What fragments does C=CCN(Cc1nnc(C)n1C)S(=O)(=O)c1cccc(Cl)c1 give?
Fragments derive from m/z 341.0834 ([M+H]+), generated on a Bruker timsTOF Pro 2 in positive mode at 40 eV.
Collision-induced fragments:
strong (>30%): 110.0714 [C5H8N3+] 111.0792
medium (5-30%): 98.0716 [C4H8N3+] 110.9999 [C6H4Cl+] 125.0827 [C5H9N4+] 165.1143 [C8H13N4+] 174.9622 [C6H4ClO2S+]
weak (<5%): 68.0494 [C4H6N+] 69.0446 136.0874 [C7H10N3+] 138.1026 139.0990 [C6H11N4+] 151.0981 [C7H11N4+] 244.0195 [C10H11ClNO2S+]
CCS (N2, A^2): 175.0
